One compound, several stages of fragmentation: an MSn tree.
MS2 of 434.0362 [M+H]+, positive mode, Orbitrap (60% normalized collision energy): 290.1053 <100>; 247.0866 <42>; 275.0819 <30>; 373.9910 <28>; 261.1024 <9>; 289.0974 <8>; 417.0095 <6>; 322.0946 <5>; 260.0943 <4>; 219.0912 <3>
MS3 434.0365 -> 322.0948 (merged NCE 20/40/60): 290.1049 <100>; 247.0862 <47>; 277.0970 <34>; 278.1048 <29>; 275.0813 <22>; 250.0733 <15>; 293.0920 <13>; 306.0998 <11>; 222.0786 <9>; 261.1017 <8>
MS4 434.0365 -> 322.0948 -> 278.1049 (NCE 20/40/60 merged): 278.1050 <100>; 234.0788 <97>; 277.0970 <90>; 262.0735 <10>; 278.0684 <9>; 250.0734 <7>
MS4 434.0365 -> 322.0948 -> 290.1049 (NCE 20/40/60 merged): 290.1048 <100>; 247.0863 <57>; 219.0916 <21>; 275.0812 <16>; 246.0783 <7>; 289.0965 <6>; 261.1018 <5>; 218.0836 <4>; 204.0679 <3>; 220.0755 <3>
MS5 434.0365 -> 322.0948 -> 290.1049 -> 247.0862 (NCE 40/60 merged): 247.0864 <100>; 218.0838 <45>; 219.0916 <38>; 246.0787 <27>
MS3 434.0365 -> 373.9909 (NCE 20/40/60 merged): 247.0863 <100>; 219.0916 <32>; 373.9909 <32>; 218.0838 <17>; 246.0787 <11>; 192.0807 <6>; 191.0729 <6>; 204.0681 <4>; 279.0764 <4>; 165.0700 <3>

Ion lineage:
C18H17IN3O2+ -(C2H6NO)-> C16H11IN2O+
formula: C18H16IN3O2
smiles: COc1cccc(Nc2c(C(N)=O)cnc3c(C)cc(I)cc23)c1
